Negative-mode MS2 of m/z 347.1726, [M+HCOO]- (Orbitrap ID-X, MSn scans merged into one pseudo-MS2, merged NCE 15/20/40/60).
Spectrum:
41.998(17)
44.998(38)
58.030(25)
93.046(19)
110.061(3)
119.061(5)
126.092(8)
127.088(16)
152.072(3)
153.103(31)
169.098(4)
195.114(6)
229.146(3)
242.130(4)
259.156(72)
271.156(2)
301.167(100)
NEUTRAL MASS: 302.1743
CANDIDATE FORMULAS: C16H22N4O2 (+0.4 ppm), C16H30OS2 (+2.0 ppm), C13H26ClF3N2 (+2.4 ppm); 10 CHNOPSFCl formulas within 5 ppm
FORMULA: C16H22N4O2
PRECURSOR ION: C17H23N4O4-
DIAGNOSTIC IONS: 41.998 = cyanate
SMILES: C1C(NC(=O)C2CCN(C(C)=O)CC2)CN1c1ccccn1
NAME: 1-acetyl-N-[1-(pyridin-2-yl)azetidin-3-yl]piperidine-4-carboxamide
